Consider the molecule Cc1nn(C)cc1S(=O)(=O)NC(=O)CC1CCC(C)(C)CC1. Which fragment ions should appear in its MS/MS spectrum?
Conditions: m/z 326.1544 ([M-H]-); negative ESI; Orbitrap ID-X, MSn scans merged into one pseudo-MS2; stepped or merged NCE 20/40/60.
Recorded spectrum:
63.9624:138[O2S-] 77.9655:664[NO2S-] 78.9733:106[HNO2S-] 79.9811:106[H2NO2S-] 95.0615:377[C5H7N2-] 117.9843:210 174.0341:999[C5H8N3O2S-] 326.1540:242[C15H24N3O3S-]
